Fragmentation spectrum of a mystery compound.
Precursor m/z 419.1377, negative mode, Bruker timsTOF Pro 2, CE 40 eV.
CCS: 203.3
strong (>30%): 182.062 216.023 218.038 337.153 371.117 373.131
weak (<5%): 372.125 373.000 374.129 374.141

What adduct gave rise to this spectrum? [M+HCOO]-. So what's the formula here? C20H23ClN2O3. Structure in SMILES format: CC1(C)CC(NC(=O)c2ccc(=O)n(Cc3ccccc3Cl)c2)CCO1. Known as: 1-[(2-chlorophenyl)methyl]-N-(2,2-dimethyloxan-4-yl)-6-oxo-1,6-dihydropyridine-3-carboxamide.
